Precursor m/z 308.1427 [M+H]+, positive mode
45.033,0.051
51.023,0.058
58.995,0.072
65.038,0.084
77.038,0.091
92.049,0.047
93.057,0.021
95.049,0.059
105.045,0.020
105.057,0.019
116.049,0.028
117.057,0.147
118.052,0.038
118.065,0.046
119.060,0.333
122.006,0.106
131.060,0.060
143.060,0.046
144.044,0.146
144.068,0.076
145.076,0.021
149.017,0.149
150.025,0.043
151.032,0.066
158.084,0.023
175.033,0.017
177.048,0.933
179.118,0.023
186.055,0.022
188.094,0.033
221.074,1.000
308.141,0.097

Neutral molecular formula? C15H21N3O2S
Identify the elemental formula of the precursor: C15H22N3O2S+
Assigned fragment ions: 221.074 C11H13N2OS+; 177.048 C9H9N2S+; 149.017 C7H5N2S+; 144.068 C9H8N2+; 144.044 C9H6NO+; 119.060 C7H7N2+; 117.057 C8H7N+; 77.038 C6H5+
Can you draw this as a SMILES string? c1(NC(=S)NC(=O)CCC)ccccc1N1CCOCC1
Instrument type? Orbitrap ID-X, MSn scans merged into one pseudo-MS2
CE: NCE 20/30/40/60 merged
